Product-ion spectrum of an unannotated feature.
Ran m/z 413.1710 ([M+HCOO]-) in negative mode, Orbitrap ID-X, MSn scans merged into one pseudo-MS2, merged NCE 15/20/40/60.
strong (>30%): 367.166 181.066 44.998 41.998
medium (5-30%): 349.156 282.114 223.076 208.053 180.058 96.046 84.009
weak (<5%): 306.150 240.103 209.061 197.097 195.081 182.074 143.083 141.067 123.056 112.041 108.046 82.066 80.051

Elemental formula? C21H24N2O4
Output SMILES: COc1ccc(-c2ccccc2C)c(C(=O)N2CC(O)C(CC(N)=O)C2)c1
Compound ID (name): rac-2-[(3R,4S)-4-hydroxy-1-{4-methoxy-2'-methyl-[1,1'-biphenyl]-2-carbonyl}pyrrolidin-3-yl]acetamide
